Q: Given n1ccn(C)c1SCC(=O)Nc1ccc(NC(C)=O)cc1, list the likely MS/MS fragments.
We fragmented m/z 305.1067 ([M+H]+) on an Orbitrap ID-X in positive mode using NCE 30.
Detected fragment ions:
127.0324:15[C5H7N2S+] 155.0273:100[C6H7N2OS+] 287.0962:5[C14H15N4OS+] 305.1066:3[C14H17N4O2S+]
